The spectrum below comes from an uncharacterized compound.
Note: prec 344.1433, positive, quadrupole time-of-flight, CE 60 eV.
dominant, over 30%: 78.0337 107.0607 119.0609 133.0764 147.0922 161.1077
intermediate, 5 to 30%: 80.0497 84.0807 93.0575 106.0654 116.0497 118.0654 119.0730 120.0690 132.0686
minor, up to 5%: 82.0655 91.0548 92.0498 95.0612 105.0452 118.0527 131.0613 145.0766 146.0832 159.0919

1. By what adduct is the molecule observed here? [M+H]+
2. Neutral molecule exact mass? 343.1354
3. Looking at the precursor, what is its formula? C18H22N3O2S+
4. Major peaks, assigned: 161.1077 C10H13N2+, 147.0922 C9H11N2+, 133.0764 C8H9N2+, 119.0609 C7H7N2+, 107.0607 C6H7N2+
5. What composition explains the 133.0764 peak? C8H9N2+
6. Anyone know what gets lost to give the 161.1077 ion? C8H9NO2S
7. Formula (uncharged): C18H21N3O2S
8. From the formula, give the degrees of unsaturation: 10
9. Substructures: aniline nitrogen; sulfonamide; benzene ring; pyridine; piperidine
10. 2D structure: C1CCC(S(=O)(=O)N2CCc3ccccc32)CN1c1ccccn1
11. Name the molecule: 1-{[1-(pyridin-2-yl)piperidin-3-yl]sulfonyl}-2,3-dihydro-1H-indole
